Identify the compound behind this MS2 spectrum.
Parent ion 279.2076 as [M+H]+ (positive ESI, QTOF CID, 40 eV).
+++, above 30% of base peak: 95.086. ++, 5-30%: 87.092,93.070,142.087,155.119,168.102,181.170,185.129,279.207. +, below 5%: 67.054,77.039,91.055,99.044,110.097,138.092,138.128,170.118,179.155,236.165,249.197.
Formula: C16H26N2O2
Smiles: C1C2CCC(C2)C1N1CCN(C(=O)C2CCOC2)CC1
